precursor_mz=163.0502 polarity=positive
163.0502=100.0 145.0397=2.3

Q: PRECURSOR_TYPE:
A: [M+H]+
Q: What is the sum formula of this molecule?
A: C8H6N2O2
Q: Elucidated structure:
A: O=C(O)c1c[nH]c2cccnc12
Q: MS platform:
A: Orbitrap ID-X
Q: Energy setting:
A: NCE 20
